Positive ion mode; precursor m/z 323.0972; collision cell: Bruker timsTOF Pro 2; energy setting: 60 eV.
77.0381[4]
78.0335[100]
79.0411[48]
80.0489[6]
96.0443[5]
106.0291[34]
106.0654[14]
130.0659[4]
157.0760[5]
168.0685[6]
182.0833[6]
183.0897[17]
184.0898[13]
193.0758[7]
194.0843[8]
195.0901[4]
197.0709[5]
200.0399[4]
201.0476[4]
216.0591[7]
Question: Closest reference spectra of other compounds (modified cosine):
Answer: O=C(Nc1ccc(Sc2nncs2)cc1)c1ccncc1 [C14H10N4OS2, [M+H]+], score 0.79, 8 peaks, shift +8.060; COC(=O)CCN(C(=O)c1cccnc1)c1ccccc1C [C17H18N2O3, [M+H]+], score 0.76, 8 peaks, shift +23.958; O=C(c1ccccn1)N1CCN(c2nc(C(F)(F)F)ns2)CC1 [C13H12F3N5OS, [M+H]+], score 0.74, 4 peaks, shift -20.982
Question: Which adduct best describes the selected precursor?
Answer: [M+H]+
Question: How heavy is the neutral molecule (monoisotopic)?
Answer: 322.0888
Question: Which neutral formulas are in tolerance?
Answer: C14H12F6N2 (-1.7 ppm), C17H14N4OS (+3.4 ppm), C11H22ClF2O4P (-4.1 ppm), C14H12F2N4O3 (+6.8 ppm), C9H21F2N2O4PS (-8.8 ppm); 71 CHNOPSFCl formulas within 10 ppm
Question: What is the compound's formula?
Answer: C17H14N4OS
Question: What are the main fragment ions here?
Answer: 216.0591 C11H10N3S+; 194.0843 C13H10N2+; 193.0758 C13H9N2+; 183.0897 C12H11N2+; 106.0654 C7H8N+; 106.0291 C6H4NO+; 79.0411 C5H5N+; 78.0335 C5H4N+
Question: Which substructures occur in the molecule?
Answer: amide; benzene ring; pyridine; pyrimidine
Question: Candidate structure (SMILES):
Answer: c1c(Sc2ncccn2)ccc(NC(=O)c2ccncc2)c1C
Question: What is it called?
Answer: N-[2-methyl-4-(pyrimidin-2-ylsulfanyl)phenyl]pyridine-4-carboxamide
